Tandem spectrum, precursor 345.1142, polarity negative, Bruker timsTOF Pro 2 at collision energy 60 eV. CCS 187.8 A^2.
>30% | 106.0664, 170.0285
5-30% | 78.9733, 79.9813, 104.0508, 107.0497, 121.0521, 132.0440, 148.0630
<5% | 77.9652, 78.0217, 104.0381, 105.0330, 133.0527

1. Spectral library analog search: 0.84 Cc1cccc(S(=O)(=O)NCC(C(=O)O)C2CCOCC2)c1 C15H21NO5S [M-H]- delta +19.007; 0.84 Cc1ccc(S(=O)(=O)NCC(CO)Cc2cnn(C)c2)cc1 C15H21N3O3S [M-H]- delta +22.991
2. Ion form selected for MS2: [M-H]-
3. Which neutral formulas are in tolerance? C15H18N6O2S (+0.8 ppm), C13H28FO3PS2 (+3.8 ppm), C12H16F2N6O4 (+3.9 ppm), C10H16F2N10S (-9.7 ppm); 88 CHNOPSFCl formulas within 10 ppm
4. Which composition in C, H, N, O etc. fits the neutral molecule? C15H18N6O2S
5. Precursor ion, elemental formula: C15H17N6O2S-
6. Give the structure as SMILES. Cc1ccc(S(=O)(=O)NCCNc2ccc3nc(C)nn3n2)cc1
